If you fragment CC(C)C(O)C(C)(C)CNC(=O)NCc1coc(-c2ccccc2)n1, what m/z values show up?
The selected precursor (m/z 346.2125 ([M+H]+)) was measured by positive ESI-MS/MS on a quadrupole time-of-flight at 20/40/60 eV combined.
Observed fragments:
> 30 %: m/z 103.0548	130.0658 [C9H8N+]	158.0608 [C10H8NO+]	175.0873 [C10H11N2O+]
5–30 %: m/z 77.0390 [C6H5+]	201.0669 [C11H9N2O2+]	328.2033 [C19H26N3O2+]	346.2138 [C19H28N3O3+]
